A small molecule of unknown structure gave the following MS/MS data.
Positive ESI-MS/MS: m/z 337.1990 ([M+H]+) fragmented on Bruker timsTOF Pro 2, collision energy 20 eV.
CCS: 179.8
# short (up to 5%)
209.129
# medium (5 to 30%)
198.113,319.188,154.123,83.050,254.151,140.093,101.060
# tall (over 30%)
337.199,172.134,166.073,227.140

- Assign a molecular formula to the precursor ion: C15H25N6O3+
- Label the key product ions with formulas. 319.188 C15H23N6O2+, 227.140 C11H19N2O3+, 198.113 C10H16NO3+, 172.134 C9H18NO2+, 166.073 C6H8N5O+
- Precursor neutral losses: H2O (water) to 319.188
- Molecular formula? C15H24N6O3
- Index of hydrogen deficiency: 7
- Which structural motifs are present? urea; morpholine
- Candidate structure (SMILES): CC1(C)CN(C(=O)NCc2nnnn2C2CC2)CC2(CCOC2)O1
